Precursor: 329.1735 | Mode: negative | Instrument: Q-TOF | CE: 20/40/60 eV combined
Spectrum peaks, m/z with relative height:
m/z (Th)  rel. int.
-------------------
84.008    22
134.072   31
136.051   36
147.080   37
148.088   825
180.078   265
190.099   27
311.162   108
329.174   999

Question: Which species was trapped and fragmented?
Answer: [M-H]-
Question: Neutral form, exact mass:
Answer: 330.1804
Question: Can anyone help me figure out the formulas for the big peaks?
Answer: 311.162 C16H19N6O-; 180.078 C8H10N3O2-; 148.088 C8H10N3-; 136.051 C6H6N3O-; 134.072 C7H8N3-
Question: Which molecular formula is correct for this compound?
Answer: C16H22N6O2
Question: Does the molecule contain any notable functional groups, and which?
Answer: amide, pyrazole
Question: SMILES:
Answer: Cc1cnn(C)c1C(=O)NCC1CCC(c2nc(C3CC3)n[nH]2)O1
